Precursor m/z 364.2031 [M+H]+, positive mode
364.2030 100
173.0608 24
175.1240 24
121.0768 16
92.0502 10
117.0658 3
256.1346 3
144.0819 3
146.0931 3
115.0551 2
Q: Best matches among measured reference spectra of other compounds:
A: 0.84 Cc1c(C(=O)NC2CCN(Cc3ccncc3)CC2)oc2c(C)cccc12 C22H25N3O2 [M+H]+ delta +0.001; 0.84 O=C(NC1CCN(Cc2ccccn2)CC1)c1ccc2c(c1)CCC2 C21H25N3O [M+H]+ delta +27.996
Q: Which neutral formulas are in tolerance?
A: C9H24F3N9O3 (+1.1 ppm), C22H25N3O2 (+3.2 ppm), C9H27F2N9O2S (-5.0 ppm); 42 CHNOPSFCl formulas within 10 ppm
Q: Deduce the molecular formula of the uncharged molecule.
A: C22H25N3O2
Q: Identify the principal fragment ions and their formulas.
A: 256.1346 C16H18NO2+; 175.1240 C11H15N2+; 173.0608 C11H9O2+; 121.0768 C7H9N2+; 92.0502 C6H6N+
Q: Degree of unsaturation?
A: 12
Q: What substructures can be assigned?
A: amide; tertiary amine; benzene ring; pyridine; piperidine; furan
Q: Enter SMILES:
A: Cc1c(C(=O)NC2CCN(Cc3ccccn3)CC2)oc2c(C)cccc12
Q: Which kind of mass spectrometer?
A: Bruker timsTOF Pro 2
Q: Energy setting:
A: 20/40/60 eV combined
Q: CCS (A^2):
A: 194.8
